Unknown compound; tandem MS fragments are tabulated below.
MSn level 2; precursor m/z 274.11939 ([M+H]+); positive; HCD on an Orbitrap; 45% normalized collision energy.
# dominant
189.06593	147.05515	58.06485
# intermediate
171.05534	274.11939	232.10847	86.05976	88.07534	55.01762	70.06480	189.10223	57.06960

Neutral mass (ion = [M+H]+): 274.11939 - 1.0073 = 273.1121 Da.
Got 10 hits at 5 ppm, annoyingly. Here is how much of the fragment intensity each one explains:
C7H21ClN5O2P -0.1 ppm, 97%
C9H18F3N3OS -0.6 ppm, 74%
C6H17ClFN7O2 +1.8 ppm, 78%
C14H15N3O3 +2.8 ppm, 100%
C14H15N3O3 explains the most fragment signal, so it is taken as the formula (+2.8 ppm, 9 rings plus double bonds).
Diagnostic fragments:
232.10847 C12H14N3O2+, loss of C2H2O
189.06593 C10H9N2O2+, loss of C4H7NO
171.05534 C10H7N2O+, loss of C4H9NO2
147.05515 C8H7N2O+, loss of C6H9NO2
88.07534 C4H10NO+, loss of C10H6N2O2
86.05976 C4H8NO+, loss of C10H8N2O2
70.06480 C4H8N+, loss of C10H8N2O3
58.06485 C3H8N+, loss of C11H8N2O3
55.01762 C3H3O+, loss of C11H13N3O2
Confirmed: CC1C(=O)N(c2ccc3c(c2)NC(=O)CC3)C(=O)N1C (C14H15N3O3).
